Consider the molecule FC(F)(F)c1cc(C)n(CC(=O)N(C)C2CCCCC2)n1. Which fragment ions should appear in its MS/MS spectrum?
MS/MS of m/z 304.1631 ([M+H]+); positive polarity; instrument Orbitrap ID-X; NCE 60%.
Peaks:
     peak_mz    rel. int.
=========================
      44.049         0.05
      55.054         0.39
      72.044         0.05
      83.085         0.09
     115.035         0.03
     163.048         1.00
     204.075         0.02
